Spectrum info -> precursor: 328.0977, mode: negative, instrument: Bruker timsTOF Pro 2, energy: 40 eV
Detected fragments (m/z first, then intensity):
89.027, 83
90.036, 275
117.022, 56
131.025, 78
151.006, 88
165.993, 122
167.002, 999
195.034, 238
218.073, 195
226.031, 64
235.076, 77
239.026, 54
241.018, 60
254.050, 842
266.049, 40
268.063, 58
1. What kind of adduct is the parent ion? [M-H]-
2. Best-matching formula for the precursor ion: C16H15ClN5O-
3. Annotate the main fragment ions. 195.034 C9H8ClN2O-; 167.002 C7H4ClN2O-; 90.036 C6H4N-
4. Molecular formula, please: C16H16ClN5O
5. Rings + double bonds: 11
6. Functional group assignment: amide; aniline nitrogen; benzene ring; aryl chloride
7. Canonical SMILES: CCNc1ccc(Cl)cc1NC(=O)c1ccc2c(c1)nnn2C
